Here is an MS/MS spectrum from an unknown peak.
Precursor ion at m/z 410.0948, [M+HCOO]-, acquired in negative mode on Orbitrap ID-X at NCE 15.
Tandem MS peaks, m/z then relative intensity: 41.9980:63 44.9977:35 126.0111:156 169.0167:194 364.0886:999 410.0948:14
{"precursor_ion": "C18H21ClN3O4S-", "neutral_losses": "CH2O2 (formic acid from the adduct) to 364.0886", "diagnostic_ions": "41.9980 = cyanate", "formula": "C17H20ClN3O2S", "smiles": "O=C(NCC(c1cccs1)N1CCOCC1)Nc1cccc(Cl)c1"}
